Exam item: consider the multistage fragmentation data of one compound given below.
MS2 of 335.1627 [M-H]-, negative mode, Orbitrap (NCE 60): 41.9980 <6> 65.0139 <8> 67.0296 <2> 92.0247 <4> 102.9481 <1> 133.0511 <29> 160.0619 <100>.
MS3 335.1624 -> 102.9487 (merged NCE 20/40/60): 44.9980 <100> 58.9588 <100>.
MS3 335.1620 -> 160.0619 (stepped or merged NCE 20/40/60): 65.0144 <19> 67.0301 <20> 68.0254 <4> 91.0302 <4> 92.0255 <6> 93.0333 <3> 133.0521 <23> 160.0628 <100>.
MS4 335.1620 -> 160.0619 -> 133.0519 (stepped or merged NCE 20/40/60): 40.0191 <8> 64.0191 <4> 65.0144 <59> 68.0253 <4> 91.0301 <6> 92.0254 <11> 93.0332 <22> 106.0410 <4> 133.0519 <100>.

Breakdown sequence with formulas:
C18H19N6O- -(C11H13NO)-> C7H6N5- -(CHN)-> C6H5N4-
formula: C18H20N6O
smiles: CCc1ccc(C(=O)NCCNc2cc(-n3cccn3)ncn2)cc1
